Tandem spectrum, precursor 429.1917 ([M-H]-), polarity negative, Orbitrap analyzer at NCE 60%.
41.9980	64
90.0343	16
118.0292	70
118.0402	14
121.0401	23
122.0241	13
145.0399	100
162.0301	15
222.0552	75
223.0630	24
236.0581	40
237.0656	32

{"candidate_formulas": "C20H26F4N4O2 (-0.5 ppm), C19H33F3O5S (-2.6 ppm), C25H26N4O3 (-3.5 ppm); 68 CHNOPSFCl formulas within 5 ppm", "formula": "C25H26N4O3", "fragments": "222.0552 C14H8NO2-, 145.0399 C8H5N2O-, 118.0292 C7H4NO-", "diagnostic_ions": "41.9980 = cyanate", "smiles": "CCCCCOc1ccc(C2Nc3ccccc3C(=O)N2NC(=O)c2ccncc2)cc1", "name": "N-(4-oxo-2-[4-(pentyloxy)phenyl]-1,4-dihydro-3(2H)-quinazolinyl)isonicotinamide"}
